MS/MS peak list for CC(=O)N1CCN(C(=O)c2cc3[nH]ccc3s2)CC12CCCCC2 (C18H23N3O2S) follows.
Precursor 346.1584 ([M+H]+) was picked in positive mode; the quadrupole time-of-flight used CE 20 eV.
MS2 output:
Dominant (> 30 %): m/z 179.155 [C11H19N2+] 150.001 [C7H4NOS+]
Intermediate (5–30 %): m/z 346.159 [C18H24N3O2S+] 261.106 [C14H17N2OS+] 252.081 [C11H14N3O2S+] 197.165 [C11H21N2O+] 85.077 [C4H9N2+]
Minor (≤ 5 %): m/z 234.070 [C11H12N3OS+] 129.066 [C5H9N2O2+] 124.022 [C6H6NS+] 87.055 86.061 [C4H8NO+]
CCS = 182.2
